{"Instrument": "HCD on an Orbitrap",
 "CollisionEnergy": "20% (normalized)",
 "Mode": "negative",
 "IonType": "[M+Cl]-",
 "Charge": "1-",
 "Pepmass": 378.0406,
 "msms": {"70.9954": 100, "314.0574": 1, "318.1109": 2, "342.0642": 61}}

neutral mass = 343.0715
candidate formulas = C13H12F3N5OS (-0.8 ppm), C10H19ClN3O6P (+3.5 ppm), C8H16F3NO10 (-4.2 ppm); 47 CHNOPSFCl formulas within 5 ppm
formula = C13H12F3N5OS
precursor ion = C13H12ClF3N5OS-
fragments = 342.0642 C13H11F3N5OS-
smiles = Cc1nnsc1C(=O)NC1CN(c2cc(C(F)(F)F)ccn2)C1
